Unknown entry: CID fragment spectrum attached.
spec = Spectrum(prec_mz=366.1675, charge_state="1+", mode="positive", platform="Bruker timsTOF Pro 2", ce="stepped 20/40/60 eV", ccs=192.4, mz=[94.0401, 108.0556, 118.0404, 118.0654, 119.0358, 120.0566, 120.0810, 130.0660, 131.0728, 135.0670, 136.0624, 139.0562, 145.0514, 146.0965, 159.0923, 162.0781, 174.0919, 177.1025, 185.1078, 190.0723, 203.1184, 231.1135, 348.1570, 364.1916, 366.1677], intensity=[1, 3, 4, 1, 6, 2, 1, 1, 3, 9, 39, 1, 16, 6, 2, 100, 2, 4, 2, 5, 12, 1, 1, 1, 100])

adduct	[M+H]+
neutral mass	365.1600
precursor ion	C18H20N7O2+
fragments	162.0781 C7H8N5+, 145.0514 C7H5N4+, 136.0624 C5H6N5+
diagnostic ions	136.0624 = protonated adenine
formula	C18H19N7O2
rdbe	13
groups	amide; lactam; aniline nitrogen; benzene ring; imidazole; pyrimidine
smiles	CC(C(=O)Nc1ccc2c(c1)CCN(C)C2=O)n1cnc2c(N)ncnc21
name	2-(6-amino-9H-purin-9-yl)-N-(2-methyl-1-oxo-1,2,3,4-tetrahydroisoquinolin-6-yl)propanamide
